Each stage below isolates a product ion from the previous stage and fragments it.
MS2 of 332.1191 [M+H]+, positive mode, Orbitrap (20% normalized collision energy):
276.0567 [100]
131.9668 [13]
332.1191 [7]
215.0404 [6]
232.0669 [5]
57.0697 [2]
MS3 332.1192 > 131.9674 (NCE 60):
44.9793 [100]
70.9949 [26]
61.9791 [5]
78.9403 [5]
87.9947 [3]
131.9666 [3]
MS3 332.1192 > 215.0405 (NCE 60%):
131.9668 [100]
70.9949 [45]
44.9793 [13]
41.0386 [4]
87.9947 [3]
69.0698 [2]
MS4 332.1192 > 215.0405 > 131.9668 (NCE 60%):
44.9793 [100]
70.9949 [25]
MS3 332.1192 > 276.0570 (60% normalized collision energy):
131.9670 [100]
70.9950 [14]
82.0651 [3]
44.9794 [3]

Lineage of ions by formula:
C14H23ClN3O2S+ -(C10H20N2O2)-> C4H3ClNS+
C14H23ClN3O2S+ -(C5H11NO2)-> C9H12ClN2S+ -(C5H9N)-> C4H3ClNS+
C14H23ClN3O2S+ -(C4H8)-> C10H15ClN3O2S+
{"formula": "C14H22ClN3O2S", "smiles": "C1CC(NC(=O)OC(C)(C)C)CCN1Cc1cnc(Cl)s1"}
